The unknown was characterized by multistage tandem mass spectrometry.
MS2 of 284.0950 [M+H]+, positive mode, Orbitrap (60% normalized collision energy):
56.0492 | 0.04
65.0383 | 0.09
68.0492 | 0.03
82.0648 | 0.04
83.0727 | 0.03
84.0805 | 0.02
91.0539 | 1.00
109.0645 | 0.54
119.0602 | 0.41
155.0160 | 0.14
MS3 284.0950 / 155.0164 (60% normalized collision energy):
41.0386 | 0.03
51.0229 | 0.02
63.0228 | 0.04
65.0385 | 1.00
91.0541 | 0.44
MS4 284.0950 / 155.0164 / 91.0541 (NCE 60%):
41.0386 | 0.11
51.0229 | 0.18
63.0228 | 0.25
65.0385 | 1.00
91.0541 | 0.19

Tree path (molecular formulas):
C13H18NO4S+, minus C6H11NO2 gives C7H7O2S+, minus O2S gives C7H7+
1. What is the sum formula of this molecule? C13H17NO4S
2. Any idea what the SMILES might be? Cc1ccc(S(=O)(=O)N2CCCC(C(=O)O)C2)cc1
